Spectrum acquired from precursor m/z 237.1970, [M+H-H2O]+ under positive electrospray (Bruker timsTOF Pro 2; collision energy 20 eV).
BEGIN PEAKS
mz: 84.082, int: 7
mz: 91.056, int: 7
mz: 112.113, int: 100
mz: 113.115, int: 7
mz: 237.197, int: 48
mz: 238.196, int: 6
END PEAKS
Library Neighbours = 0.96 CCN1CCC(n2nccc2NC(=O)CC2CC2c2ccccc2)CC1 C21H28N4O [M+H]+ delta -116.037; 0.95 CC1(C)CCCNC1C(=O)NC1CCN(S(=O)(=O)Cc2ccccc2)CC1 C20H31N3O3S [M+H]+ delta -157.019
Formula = C14H26N2O2
Smiles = CC(C)(O)CN(C(=O)NC1CCC1(C)C)C1CC1
